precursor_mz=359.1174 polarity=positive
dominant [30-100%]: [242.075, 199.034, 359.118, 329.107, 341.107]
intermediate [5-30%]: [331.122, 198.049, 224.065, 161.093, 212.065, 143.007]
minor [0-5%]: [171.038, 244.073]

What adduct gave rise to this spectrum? [M+H]+
State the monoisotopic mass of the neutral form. 358.1096
Determine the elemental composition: C16H20ClFN2O4
Which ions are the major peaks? 341.107 C16H19ClFN2O3+; 331.122 C15H21ClFN2O3+; 329.107 C15H19ClFN2O3+; 242.075 C12H14ClFNO+; 199.034 C10H9ClFO+
Note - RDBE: 7
Report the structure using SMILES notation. COC(=O)CNC(=O)C(C)NC1CCOC1c1ccc(Cl)c(F)c1
Instrument: Bruker timsTOF Pro 2
Energy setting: 20 eV
CCS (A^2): 184.8
